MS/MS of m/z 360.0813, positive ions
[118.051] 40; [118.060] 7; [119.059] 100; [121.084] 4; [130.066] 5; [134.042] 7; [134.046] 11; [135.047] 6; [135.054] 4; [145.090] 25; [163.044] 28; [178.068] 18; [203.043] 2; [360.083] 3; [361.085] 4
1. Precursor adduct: [M+Na]+
2. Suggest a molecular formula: C15H19N3O2S2
3. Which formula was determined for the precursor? C15H19N3NaO2S2+
4. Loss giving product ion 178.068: C5H7N2NaO2S
5. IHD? 8
6. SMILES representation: Cc1nc(S(=O)(=O)N2c3ccccc3SC(C)C2C)cn1C
7. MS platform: Bruker timsTOF Pro 2
8. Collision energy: 40 eV
9. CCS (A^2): 176.1
